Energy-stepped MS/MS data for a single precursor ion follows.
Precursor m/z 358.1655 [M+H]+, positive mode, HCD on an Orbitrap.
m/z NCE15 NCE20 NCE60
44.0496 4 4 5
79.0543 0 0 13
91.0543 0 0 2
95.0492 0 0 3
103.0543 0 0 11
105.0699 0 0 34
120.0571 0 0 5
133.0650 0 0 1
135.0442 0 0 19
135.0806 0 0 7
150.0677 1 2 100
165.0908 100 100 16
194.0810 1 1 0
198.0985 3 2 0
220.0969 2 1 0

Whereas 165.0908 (C10H13O2+) is the most intense fragment under gentle conditions, 150.0677 (C9H10O2+) prevails under harsh ones.
{"fragments": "165.0908 C10H13O2+, 150.0677 C9H10O2+, 135.0442 C8H7O2+, 105.0699 C8H9+, 103.0543 C8H7+, 79.0543 C6H7+", "formula": "C20H23NO5", "smiles": "O(C)c1ccc(OC)cc1C(C)NC(=O)CCc1ccc(C(=O)O)cc1", "name": "4-(2-{[1-(2,5-dimethoxyphenyl)ethyl]carbamoyl}ethyl)benzoic acid"}
